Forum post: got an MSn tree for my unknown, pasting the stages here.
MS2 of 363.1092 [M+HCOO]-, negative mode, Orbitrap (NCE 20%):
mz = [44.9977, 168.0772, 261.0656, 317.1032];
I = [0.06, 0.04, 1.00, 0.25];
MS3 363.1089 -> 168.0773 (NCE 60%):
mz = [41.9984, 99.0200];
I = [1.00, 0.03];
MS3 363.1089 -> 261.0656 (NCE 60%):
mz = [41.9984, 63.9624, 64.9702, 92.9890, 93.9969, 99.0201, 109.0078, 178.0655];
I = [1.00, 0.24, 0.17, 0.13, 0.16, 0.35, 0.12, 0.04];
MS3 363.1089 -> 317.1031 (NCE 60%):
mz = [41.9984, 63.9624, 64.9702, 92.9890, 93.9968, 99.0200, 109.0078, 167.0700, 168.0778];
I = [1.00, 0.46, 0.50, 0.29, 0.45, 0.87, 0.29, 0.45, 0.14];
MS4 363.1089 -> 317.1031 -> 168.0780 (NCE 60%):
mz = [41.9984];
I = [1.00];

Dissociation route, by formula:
C11H19N6O6S- -(C4H9N3O4S)-> C7H10N3O2-
C11H19N6O6S- -(CH2O2)-> C10H17N6O4S- -(C3H7N3O2S)-> C7H10N3O2-
1. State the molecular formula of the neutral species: C10H18N6O4S
2. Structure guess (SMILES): CNS(=O)(=O)N1CCN(C(=O)Cn2ncn(C)c2=O)CC1
